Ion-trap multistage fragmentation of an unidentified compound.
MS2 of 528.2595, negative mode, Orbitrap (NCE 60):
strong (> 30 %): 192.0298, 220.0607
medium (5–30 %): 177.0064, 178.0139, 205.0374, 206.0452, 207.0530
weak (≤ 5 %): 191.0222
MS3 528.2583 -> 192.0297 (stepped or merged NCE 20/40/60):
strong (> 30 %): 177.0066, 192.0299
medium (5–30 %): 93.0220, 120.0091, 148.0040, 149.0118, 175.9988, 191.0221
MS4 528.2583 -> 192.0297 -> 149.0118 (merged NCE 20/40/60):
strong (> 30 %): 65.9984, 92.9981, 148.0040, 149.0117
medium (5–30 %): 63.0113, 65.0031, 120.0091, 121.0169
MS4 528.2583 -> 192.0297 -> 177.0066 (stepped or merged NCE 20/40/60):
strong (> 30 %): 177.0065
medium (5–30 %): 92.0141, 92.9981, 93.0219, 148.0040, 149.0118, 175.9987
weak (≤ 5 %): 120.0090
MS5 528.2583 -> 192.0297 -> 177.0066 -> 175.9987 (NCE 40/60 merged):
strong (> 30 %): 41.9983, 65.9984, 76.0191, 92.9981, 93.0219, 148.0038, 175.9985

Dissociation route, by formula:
C29H38NO8- -(C20H32O4)-> C9H6NO4- -(C2H3O)-> C7H3NO3-
C29H38NO8- -(C20H32O4)-> C9H6NO4- -(CH3)-> C8H3NO4- -(H)-> C8H2NO4-
Question: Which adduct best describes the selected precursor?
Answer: [M-H]-
Question: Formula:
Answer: C29H39NO8
Question: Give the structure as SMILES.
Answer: COc1cc2c(c(O)c1OCC=C(C)CCC=C(C)CCC=C(C)C)CN(C(CCC(=O)O)C(=O)O)C2=O
